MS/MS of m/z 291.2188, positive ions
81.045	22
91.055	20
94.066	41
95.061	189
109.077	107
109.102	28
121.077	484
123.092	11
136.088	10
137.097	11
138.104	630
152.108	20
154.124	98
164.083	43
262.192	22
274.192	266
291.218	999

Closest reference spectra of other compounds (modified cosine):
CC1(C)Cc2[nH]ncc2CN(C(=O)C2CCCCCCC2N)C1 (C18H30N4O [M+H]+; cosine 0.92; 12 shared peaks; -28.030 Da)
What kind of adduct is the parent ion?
[M+H]+
What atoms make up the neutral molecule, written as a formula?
C16H26N4O
Annotated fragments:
274.192 C16H24N3O+, 138.104 C7H12N3+, 121.077 C7H9N2+, 109.077 C6H9N2+, 95.061 C5H7N2+
Degree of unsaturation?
6
Proposed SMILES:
[nH]1cc2c(n1)CCCN(C(=O)C1CCCCCCC1N)C2
MS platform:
Bruker timsTOF Pro 2
Collision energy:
20/40/60 eV combined
